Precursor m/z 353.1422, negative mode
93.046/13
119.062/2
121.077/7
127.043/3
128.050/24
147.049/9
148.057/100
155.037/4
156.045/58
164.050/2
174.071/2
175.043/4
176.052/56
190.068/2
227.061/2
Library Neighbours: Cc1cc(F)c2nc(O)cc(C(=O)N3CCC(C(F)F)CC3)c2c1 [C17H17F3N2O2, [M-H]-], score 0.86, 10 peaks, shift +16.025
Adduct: [M-H]-
Formula: C19H19FN4O2
Rdbe: 12
Smiles: Cc1cc(F)c2nc(O)cc(C(=O)N3CCC(c4ccn[nH]4)CC3)c2c1
Instrument: Bruker timsTOF Pro 2
Collision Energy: 60 eV
Ccs: 191.4
